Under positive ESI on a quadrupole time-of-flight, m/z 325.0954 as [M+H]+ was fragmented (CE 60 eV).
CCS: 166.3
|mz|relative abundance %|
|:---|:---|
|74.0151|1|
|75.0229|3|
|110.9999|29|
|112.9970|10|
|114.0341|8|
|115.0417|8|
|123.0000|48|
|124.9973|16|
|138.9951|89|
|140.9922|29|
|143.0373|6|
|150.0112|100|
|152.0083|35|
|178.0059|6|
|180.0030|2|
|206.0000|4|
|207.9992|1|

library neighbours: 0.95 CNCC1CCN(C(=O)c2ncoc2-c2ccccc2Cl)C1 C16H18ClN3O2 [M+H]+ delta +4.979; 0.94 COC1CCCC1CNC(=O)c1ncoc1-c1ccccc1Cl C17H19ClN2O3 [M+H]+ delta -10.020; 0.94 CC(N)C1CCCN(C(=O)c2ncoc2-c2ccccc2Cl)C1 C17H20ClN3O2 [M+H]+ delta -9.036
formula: C15H17ClN2O4
smiles: OC(COC)CN(C)C(=O)c1ncoc1-c1ccccc1Cl
